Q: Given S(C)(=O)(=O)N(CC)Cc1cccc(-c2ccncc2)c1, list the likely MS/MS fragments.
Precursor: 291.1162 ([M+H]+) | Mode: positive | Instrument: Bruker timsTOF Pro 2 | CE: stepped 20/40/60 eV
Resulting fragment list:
strong (>30%): 169.089 [C12H11N+] 291.117 [C15H19N2O2S+] 197.108 [C13H13N2+]
medium (5-30%): 168.081 [C12H10N+] 211.123 [C14H15N2+] 183.092 [C12H11N2+] 154.065 [C11H8N+]
weak (<5%): 155.073 [C11H9N+] 167.073 [C12H9N+]
